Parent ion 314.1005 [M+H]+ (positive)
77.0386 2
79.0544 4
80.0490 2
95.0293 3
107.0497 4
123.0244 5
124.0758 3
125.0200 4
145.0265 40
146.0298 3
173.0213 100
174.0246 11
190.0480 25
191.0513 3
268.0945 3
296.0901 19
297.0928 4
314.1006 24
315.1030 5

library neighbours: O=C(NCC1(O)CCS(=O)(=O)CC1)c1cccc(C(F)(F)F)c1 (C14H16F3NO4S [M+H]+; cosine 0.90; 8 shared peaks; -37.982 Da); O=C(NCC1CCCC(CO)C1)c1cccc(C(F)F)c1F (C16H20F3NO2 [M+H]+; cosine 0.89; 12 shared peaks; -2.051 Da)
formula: C15H14F3NO3
fragments: 190.0480 C8H7F3NO+; 173.0213 C8H4F3O+; 145.0265 C7H4F3+
smiles: O=C(O)C1CC2CCC1N2C(=O)c1ccc(C(F)F)cc1F
name: 7-[4-(difluoromethyl)-2-fluorobenzoyl]-7-azabicyclo[2.2.1]heptane-2-carboxylic acid
instrument: Bruker timsTOF Pro 2
collision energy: stepped 20/40/60 eV
ccs: 164.1
